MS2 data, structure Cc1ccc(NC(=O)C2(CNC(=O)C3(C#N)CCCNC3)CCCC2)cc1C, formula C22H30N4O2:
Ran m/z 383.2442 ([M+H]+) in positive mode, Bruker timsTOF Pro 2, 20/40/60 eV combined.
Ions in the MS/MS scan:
(383.244,39) (C22H31N4O2+)
(262.156,100) (C14H20N3O2+)
(234.160,15) (C13H20N3O+)
(218.166,12) (C13H20N3+)
(205.134,12) (C12H17N2O+)
(191.118,12) (C11H15N2O+)
(137.071,21) (C7H9N2O+)
(81.070,23) (C6H9+)
CCS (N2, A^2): 190.1
